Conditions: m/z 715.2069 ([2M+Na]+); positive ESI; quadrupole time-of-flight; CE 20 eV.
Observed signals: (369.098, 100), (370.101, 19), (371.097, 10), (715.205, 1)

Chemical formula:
C18H19ClN2O3
